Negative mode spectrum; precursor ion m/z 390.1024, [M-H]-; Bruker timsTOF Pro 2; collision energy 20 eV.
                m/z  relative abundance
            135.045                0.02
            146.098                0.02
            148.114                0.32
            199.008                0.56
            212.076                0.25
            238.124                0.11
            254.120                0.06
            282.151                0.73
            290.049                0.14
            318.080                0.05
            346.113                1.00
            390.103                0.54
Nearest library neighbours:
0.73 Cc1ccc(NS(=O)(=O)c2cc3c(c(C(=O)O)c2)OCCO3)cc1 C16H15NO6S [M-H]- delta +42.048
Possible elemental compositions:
C19H21NO6S (+1.8 ppm), C9H19F6N5O3S (-4.1 ppm), C17H15F6N3O (-5.8 ppm), C25H14FN3O (-6.2 ppm); 137 CHNOPSFCl formulas within 10 ppm
Formula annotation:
C19H21NO6S
Write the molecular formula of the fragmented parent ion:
C19H20NO6S-
Assign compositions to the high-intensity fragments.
346.113 C18H20NO4S-; 318.080 C16H16NO4S-; 290.049 C14H12NO4S-; 212.076 C10H14NO2S-; 199.008 C8H7O4S-; 148.114 C10H14N-
Does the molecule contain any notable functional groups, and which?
carboxylic acid; aniline nitrogen; sulfonamide; benzene ring
Identified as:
2-(N-butyl-2,3-dihydro-1,4-benzodioxine-6-sulfonamido)benzoic acid
Can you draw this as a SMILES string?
CCCCN(c1ccccc1C(=O)O)S(=O)(=O)c1ccc2c(c1)OCCO2
